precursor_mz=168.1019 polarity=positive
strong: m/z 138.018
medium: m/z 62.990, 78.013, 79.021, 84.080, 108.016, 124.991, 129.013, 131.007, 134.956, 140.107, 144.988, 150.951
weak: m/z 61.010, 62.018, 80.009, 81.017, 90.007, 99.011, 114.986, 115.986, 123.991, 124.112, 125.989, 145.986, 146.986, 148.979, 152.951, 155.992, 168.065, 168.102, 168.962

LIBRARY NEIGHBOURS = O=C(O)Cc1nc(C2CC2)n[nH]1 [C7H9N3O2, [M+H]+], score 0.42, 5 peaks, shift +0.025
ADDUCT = [M+H-H2O]+
FORMULA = C9H15NO3
PRECURSOR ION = C9H14NO2+
RDBE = 3
INSTRUMENT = Orbitrap ID-X
COLLISION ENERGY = NCE 15%
